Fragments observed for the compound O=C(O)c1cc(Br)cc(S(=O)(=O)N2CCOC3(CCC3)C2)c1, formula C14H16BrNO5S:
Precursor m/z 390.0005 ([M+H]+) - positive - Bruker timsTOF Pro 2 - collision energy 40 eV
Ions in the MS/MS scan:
{"mz": [96.081, 198.940, 82.065, 142.949, 127.101, 98.059],
 "I": [1000, 448, 258, 242, 185, 173],
 "ion": ["C6H10N+", "", "C5H8N+", "", "", "C5H8NO+"]}
CCS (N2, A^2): 176.9
